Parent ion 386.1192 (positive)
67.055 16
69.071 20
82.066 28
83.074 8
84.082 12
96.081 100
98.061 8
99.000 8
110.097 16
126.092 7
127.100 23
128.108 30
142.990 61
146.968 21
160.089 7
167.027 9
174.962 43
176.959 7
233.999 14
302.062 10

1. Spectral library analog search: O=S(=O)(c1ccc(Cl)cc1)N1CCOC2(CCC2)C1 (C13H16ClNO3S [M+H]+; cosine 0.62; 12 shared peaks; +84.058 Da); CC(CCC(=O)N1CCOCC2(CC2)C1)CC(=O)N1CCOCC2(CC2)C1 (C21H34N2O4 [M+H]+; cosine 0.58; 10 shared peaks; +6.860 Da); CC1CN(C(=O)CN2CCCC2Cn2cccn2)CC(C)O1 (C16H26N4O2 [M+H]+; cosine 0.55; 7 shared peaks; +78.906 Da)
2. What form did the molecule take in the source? [M+H]+
3. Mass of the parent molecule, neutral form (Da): 385.1115
4. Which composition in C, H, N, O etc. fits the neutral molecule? C18H24ClNO4S
5. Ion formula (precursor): C18H25ClNO4S+
6. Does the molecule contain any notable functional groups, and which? sulfonamide, benzene ring, aryl chloride
7. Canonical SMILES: O=S(=O)(c1cc(Cl)ccc1OCCC1CC1)N1CCOCC2(CC2)C1
8. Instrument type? Bruker timsTOF Pro 2
9. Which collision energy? 40 eV
10. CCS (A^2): 182.9
